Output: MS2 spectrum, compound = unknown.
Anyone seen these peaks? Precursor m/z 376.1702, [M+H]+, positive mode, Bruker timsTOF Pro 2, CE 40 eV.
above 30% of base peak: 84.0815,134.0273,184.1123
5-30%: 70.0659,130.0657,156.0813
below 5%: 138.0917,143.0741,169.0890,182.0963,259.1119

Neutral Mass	375.1617
Precursor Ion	C19H26N3O3S+
Fragments	184.1123 C13H14N+, 134.0273 C4H8NO2S+, 130.0657 C9H8N+, 84.0815 C5H10N+, 70.0659 C4H8N+
Diagnostic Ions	84.0815 = tetrahydropyridinium (piperidine type)
Formula	C19H25N3O3S
Rdbe	9
Groups	amide, sulfonamide, benzene ring, indole, piperidine
Name	2-{3-[2-(1H-indol-2-yl)piperidin-1-yl]-3-oxopropyl}-1lambda6,2-thiazolidine-1,1-dione
Smiles	O=C(CCN1CCCS1(=O)=O)N1CCCCC1c1cc2ccccc2[nH]1
